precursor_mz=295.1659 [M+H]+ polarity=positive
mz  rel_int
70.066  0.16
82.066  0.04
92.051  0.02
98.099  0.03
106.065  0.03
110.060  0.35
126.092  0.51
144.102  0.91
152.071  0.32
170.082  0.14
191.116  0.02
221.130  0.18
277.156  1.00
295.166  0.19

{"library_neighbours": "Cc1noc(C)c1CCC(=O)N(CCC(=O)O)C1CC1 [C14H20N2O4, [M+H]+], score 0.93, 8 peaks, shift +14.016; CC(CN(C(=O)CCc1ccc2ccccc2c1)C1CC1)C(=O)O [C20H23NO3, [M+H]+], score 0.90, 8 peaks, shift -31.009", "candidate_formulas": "C15H22N2O4 (+2.3 ppm), C10H23ClN6O2 (+5.2 ppm), C15H25ClF2O (+8.2 ppm), C14H25F2O2P (+8.8 ppm); 21 CHNOPSFCl formulas within 10 ppm", "formula": "C15H22N2O4", "fragments": "277.156 C15H21N2O3+, 152.071 C8H10NO2+, 144.102 C7H14NO2+, 126.092 C7H12NO+, 110.060 C6H8NO+", "neutral_losses": "H2O (water) to 277.156", "smiles": "Cc1noc(C)c1CCC(=O)N(CC(C)C(=O)O)C1CC1", "instrument": "Bruker timsTOF Pro 2", "collision_energy": "stepped 20/40/60 eV", "ccs": "161.7"}
